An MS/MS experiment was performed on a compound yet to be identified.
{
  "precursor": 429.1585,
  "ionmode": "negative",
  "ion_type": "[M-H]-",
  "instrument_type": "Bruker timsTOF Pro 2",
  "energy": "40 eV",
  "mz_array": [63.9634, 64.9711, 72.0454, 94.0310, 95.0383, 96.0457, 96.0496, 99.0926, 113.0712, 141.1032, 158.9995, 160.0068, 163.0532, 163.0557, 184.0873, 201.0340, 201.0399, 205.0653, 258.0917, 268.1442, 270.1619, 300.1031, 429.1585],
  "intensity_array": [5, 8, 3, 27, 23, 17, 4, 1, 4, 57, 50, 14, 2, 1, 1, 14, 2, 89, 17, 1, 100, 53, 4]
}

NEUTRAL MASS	430.1675
FRAGMENTS	270.1619 C16H20N3O-, 205.0653 C7H13N2O3S-, 141.1032 C7H13N2O-
FORMULA	C21H26N4O4S
GROUPS	amide, sulfonamide, benzene ring, indole
NAME	1-{4-[(3,5-dimethyl-1,2-oxazol-4-yl)sulfonyl]-1,4-diazepan-1-yl}-3-(1H-indol-3-yl)propan-1-one
SMILES	c12ccccc1c(CCC(=O)N1CCCN(S(=O)(=O)c3c(C)noc3C)CC1)c[nH]2
